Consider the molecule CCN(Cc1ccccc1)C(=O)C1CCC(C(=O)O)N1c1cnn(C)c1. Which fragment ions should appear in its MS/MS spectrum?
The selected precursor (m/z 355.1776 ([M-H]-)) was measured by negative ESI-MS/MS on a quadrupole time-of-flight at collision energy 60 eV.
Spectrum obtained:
strong (>30%): 107.0494 [C7H7O-]
medium (5-30%): 77.0392 [C6H5-] 80.0392 [C4H4N2-] 106.0411 [C5H4N3-] 120.0570 [C6H6N3-] 133.0280
weak (<5%): 81.0334 [C5H5O-] 122.0711 [C6H8N3-]
CCS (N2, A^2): 183.3
